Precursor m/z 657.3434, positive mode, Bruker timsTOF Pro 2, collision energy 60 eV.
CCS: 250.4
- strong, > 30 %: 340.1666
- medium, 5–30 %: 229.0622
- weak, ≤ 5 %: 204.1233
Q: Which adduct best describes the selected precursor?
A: [2M+Na]+
Q: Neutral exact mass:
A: 317.1773
Q: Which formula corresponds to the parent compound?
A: C14H27N3O3S
Q: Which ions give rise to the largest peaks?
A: 340.1666 C14H27N3NaO3S+
Q: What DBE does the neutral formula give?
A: 3
